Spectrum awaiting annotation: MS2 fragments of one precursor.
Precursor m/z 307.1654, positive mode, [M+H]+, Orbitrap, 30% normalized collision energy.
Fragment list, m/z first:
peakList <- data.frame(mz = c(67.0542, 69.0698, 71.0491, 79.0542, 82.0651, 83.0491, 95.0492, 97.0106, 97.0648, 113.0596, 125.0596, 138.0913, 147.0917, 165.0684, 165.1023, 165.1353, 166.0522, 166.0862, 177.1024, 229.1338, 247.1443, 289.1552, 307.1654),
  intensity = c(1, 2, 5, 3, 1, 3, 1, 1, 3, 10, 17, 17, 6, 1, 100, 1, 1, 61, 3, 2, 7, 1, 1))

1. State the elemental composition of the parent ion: C16H23N2O4+
2. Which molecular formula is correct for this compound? C16H22N2O4
3. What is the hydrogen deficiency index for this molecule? 7
4. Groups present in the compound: carboxylic acid; amide; pyridine
5. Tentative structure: CC(C)c1ccc(C(=O)NC2(CC(=O)O)CCOCC2)nc1
